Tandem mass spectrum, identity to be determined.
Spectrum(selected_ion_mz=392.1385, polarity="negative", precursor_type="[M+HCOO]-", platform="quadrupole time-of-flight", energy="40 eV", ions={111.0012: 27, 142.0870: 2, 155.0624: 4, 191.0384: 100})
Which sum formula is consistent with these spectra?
C18H22ClN3O2
Propose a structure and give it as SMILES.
O=C(CCC1CCOC1)NCC(c1ccc(Cl)cc1)n1ccnc1
So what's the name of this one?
N-[2-(4-chlorophenyl)-2-(1H-imidazol-1-yl)ethyl]-3-(oxolan-3-yl)propanamide
